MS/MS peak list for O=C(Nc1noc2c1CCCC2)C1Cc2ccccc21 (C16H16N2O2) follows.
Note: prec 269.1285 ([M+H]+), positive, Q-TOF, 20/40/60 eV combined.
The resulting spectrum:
strong: 103.055. medium: 269.129; 148.076; 146.061; 131.050; 118.066; 91.055; 77.039.
CCS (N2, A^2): 162.8
